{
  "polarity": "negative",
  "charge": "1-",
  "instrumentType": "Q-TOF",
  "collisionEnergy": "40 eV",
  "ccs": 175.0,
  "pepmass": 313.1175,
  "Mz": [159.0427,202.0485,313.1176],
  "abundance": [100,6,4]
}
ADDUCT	[M-H]-
NEUTRAL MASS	314.1242
FORMULA	C15H17F3N2O2
SMILES	N(CC1CCCC(=O)N1)C(=O)c1ccc(C)c(C(F)(F)F)c1
